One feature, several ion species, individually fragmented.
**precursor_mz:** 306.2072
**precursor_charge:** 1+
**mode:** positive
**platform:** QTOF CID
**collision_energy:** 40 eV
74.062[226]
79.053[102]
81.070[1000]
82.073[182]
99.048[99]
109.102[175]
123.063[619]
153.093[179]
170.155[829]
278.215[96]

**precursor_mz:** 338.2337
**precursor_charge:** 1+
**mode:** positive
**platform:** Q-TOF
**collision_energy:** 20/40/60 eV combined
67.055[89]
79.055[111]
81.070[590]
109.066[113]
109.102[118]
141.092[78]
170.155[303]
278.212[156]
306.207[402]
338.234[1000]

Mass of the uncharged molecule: 337.2261 from 306.2072 as [M+H-CH3OH]+, 337.2264 from 338.2337 as [M+H]+.
{"formula": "C19H31NO4", "fragments": "from the [M+H]+ precursor, 306.207 C18H28NO3+, 278.212 C17H28NO2+, 170.155 C10H20NO+, 109.102 C8H13+, 81.070 C6H9+", "smiles": "COC(=O)C1CCC(C(=O)N2CCOC3(CCCCCC3)C2)CC1"}
